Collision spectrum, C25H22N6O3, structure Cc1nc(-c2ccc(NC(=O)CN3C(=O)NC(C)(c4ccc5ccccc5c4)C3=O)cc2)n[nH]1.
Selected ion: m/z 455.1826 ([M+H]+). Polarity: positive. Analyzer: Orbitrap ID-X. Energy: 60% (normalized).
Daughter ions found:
# S, > 30 %
141.070,175.098
# M, 5–30 %
153.070,154.065,182.097,196.076,201.077,225.103
# W, ≤ 5 %
107.060,129.070,134.071,153.057,155.049,174.090,181.065,182.073,187.098,210.092,238.074,258.099
